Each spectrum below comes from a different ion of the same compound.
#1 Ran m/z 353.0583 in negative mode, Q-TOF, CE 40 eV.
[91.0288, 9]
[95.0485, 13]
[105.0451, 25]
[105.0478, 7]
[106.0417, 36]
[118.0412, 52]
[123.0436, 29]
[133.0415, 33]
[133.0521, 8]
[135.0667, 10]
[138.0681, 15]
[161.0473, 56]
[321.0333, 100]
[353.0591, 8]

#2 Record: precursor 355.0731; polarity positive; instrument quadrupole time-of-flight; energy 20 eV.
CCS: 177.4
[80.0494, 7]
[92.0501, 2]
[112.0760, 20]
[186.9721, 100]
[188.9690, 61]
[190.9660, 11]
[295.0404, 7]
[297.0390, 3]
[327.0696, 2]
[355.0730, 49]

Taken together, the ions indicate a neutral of 354.0656 from 353.0583 as [M-H]-, 354.0658 from 355.0731 as [M+H]+.
{"formula": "C15H16Cl2N4O2", "fragments": "from the [M+H]+ precursor, 186.9721 C8H5Cl2O+, 112.0760 C6H10NO+, 80.0494 C5H6N+", "smiles": "COC1CN(C(=O)c2ccc(C)c(Cl)c2Cl)CC1c1c[nH]nn1"}
